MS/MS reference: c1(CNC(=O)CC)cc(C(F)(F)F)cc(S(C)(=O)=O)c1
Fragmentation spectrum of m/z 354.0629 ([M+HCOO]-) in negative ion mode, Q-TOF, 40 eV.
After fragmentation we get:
above 30% of base peak: [223.004 [C8H6F3O2S-]; 160.014; 244.095]
5-30%: [308.059 [C12H13F3NO3S-]; 232.025; 252.032; 78.985 [CH3O2S-]; 159.042 [C8H6F3-]; 288.051 [C12H12F2NO3S-]; 273.029; 209.066; 265.051; 236.000 [C8H5F3NO2S-]; 212.018 [C9H7FNO2S-]; 207.981 [C7H3F3O2S-]]
below 5%: [224.088; 263.995 [C9H5F3NO3S-]; 181.086; 217.001 [C8H5F2NO2S-]; 189.061]
Collision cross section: 183.8
